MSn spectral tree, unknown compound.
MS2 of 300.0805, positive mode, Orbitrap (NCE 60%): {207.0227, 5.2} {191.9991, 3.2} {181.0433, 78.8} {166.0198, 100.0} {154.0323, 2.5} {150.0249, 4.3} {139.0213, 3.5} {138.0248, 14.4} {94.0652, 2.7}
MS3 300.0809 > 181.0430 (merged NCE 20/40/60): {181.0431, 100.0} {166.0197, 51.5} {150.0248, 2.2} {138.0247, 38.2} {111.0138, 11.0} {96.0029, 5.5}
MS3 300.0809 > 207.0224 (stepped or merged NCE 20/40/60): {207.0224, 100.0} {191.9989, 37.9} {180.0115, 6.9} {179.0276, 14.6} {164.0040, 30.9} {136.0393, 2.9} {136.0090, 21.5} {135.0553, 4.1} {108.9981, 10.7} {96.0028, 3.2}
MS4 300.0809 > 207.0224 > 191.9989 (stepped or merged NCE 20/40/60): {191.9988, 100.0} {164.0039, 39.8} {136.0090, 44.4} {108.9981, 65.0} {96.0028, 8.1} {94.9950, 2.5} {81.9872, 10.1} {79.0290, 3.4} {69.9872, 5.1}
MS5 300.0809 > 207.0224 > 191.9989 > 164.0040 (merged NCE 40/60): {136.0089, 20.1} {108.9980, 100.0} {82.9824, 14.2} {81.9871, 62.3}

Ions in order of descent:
C15H14N3O2S+ -(C7H5NO)-> C8H9N2OS+
C15H14N3O2S+ -(C6H7N)-> C9H7N2O2S+ -(CH3)-> C8H4N2O2S+ -(CO)-> C7H4N2OS+
- Ionized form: [M+H]+
- From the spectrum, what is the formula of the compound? C15H13N3O2S
- Candidate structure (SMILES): COc1ccc2nc(NC(=O)Nc3ccccc3)sc2c1
- Structure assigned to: Frentizole
